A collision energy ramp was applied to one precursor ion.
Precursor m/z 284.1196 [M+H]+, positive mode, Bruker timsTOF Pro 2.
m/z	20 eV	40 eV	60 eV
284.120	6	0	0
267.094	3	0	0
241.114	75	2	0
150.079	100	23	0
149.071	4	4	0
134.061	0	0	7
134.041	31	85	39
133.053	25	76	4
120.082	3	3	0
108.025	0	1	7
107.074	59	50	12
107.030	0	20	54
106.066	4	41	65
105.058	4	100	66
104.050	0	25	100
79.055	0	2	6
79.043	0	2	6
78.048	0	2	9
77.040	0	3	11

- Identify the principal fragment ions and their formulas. 241.114 C15H14FN2+; 150.079 C8H10N2O+; 134.041 C8H5FN+; 133.053 C8H7NO+; 107.030 C7H4F+; 106.066 C7H8N+
- Molecular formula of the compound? C16H14FN3O
- Inferred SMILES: C(Nc1cccc(C(N)=O)c1C)c1cc(C#N)ccc1F
